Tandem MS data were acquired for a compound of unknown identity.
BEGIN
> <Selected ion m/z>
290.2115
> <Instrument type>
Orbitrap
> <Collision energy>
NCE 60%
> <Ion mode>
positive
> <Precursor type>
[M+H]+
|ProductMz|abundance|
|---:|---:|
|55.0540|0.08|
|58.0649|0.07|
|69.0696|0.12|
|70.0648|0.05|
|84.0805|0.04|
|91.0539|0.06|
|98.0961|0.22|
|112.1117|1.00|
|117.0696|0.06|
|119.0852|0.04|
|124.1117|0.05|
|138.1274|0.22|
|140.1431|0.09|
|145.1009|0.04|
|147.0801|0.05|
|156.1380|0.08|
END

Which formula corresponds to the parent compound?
C18H27NO2
Connectivity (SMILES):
CC1CCCN(CC(O)COc2ccc3c(c2)CCC3)C1
